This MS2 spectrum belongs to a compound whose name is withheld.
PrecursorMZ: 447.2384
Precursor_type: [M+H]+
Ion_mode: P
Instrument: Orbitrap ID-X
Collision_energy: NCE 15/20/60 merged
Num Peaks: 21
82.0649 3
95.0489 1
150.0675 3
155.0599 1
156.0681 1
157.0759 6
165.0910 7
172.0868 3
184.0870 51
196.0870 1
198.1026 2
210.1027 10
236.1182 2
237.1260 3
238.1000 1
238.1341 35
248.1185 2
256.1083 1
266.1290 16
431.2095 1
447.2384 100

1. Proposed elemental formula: C26H30N4O3
2. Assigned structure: COc1ccc(CCNC(=O)C2CCN(c3ccc(-c4ccccc4)nn3)CC2)cc1OC
